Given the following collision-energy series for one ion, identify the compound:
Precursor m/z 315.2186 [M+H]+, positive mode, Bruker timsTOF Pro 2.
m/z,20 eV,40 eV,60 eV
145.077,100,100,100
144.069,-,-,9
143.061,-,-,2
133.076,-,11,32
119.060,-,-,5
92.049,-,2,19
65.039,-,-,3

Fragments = 145.077 C9H9N2+, 133.076 C8H9N2+, 92.049 C6H6N+
Formula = C18H26N4O
Name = 1-{3-methyl-4-[({7-methylimidazo[1,2-a]pyridin-3-yl}methyl)amino]piperidin-1-yl}propan-1-one
Smiles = CCC(=O)N1CCC(NCc2cnc3cc(C)ccn23)C(C)C1
